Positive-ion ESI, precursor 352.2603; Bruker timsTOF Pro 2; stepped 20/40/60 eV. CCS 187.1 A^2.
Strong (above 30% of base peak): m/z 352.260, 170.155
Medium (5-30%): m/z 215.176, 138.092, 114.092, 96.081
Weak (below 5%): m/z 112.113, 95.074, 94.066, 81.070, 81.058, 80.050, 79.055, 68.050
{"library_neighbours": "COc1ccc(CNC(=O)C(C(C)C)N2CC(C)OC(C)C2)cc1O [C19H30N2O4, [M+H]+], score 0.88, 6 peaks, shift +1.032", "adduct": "[M+H]+", "neutral_mass": "351.2522", "formula": "C19H33N3O3", "precursor_ion": "C19H34N3O3+", "smiles": "CCC(NC(=O)C(C(C)C)N1CC(C)OC(C)C1)c1c(C)noc1C"}
